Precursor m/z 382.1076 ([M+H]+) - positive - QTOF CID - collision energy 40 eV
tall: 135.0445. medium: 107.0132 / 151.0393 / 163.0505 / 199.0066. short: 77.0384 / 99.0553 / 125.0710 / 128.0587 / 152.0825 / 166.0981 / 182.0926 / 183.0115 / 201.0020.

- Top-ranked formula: C16H19N3O6S
- For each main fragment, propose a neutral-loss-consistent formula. 199.0066 C8H7O4S+; 163.0505 C8H7N2O2+; 135.0445 C8H7O2+; 125.0710 C6H9N2O+; 107.0132 C6H3O2+
- Proper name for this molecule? 4-(2,3-dihydro-1,4-benzodioxine-6-sulfonyl)-2-(5-ethyl-1,3,4-oxadiazol-2-yl)morpholine
- Structure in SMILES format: CCc1nnc(C2CN(S(=O)(=O)c3ccc4c(c3)OCCO4)CCO2)o1
